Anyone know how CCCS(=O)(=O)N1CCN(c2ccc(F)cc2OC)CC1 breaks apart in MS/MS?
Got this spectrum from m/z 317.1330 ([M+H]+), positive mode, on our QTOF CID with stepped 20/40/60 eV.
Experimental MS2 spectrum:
ProductMz | Abundance [%] | Ion
138.036 | 2.8 | C7H5FNO+
152.052 | 33.0 | C8H7FNO+
153.059 | 32.0 | 
168.083 | 100.0 | C9H11FNO+
210.117 | 30.9 | 
317.134 | 57.4 | C14H22FN2O3S+
